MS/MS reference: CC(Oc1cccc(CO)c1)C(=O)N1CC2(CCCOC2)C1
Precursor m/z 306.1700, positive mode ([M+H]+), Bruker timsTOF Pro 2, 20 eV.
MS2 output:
126.0924;100 = C7H12NO+ / 135.0813;47 = C9H11O+ / 288.1596;35 = C17H22NO3+ / 157.0981;29 / 97.0658;27 = C6H9O+ / 306.1725;21 = C17H24NO4+ / 135.1173;16 / 260.1666;14 = C16H22NO2+ / 70.0648;14 = C4H8N+ / 208.1715;12
